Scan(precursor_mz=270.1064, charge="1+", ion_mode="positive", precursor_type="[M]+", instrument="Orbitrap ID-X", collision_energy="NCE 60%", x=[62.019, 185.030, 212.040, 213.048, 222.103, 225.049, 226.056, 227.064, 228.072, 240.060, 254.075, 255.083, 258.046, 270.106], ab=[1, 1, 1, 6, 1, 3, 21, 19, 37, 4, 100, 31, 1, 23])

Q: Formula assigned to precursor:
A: C15H16N3S+
Q: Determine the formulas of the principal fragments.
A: 255.083 C14H13N3S+; 254.075 C14H12N3S+; 228.072 C13H12N2S+
Q: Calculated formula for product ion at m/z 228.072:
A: C13H12N2S+
Q: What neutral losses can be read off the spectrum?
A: CH3 (a methyl radical) to 255.083
Q: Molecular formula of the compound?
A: C15H16N3S+
Q: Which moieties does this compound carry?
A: aniline nitrogen, benzene ring
Q: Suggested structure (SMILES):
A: CNc1ccc2nc3ccc(=[N+](C)C)cc-3sc2c1
